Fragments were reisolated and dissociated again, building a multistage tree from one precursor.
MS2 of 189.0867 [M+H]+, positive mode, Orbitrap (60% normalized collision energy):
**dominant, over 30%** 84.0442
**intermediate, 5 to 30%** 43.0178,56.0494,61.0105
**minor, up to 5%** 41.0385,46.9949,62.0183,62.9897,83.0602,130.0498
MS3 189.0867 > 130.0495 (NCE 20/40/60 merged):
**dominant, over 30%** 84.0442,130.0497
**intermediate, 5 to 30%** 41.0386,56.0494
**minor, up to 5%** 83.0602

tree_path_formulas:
C7H13N2O4+ -(C2H5NO)-> C5H8NO3+
Which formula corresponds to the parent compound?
C7H12N2O4
Name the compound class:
Amino acids, peptides, and analogues
Anyone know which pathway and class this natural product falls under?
Amino acids and Peptides / Small peptides
Compound:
N-Acetyl-L-glutamine
Identify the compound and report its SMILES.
CC(=O)NC(CCC(N)=O)C(=O)O
Natural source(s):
Caenorhabditis elegans
